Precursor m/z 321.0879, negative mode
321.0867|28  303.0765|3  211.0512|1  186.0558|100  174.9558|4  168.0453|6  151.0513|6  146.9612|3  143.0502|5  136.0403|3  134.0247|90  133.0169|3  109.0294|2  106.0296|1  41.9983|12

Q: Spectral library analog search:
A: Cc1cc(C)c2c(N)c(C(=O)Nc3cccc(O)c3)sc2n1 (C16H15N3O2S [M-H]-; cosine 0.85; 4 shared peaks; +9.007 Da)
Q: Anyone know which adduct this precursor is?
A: [M-H]-
Q: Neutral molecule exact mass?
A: 322.0954
Q: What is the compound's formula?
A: C18H14N2O4
Q: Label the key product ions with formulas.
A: 186.0558 C11H8NO2-; 168.0453 C11H6NO-; 151.0513 C7H7N2O2-; 134.0247 C7H4NO2-; 41.9983 CNO-
Q: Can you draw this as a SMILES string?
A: O=C(NN=Cc1ccc(O)c(O)c1)c1cc2ccccc2cc1O
Q: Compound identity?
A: Dynasore
Q: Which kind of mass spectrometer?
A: Orbitrap ID-X
Q: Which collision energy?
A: 30% (normalized)
